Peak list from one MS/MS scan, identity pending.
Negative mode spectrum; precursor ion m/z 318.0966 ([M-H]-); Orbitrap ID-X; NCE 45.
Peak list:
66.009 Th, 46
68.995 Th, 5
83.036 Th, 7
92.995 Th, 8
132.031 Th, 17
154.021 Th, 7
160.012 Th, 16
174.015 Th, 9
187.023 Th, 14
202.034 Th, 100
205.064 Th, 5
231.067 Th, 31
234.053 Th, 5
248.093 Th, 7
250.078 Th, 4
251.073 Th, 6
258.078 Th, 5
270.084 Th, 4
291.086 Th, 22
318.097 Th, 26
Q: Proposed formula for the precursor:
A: C15H11F3N5-
Q: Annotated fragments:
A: 291.086 C14H10F3N4-, 231.067 C14H7N4-, 202.034 C6H3F3N5-
Q: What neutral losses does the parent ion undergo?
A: CHN (hydrogen cyanide) to 291.086
Q: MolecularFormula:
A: C15H12F3N5
Q: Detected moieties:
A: aniline nitrogen; benzene ring; pyrimidine; trifluoromethyl
Q: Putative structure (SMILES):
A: C(Nc1cc(C(F)(F)F)nc2ncnn12)C1Cc2ccccc21
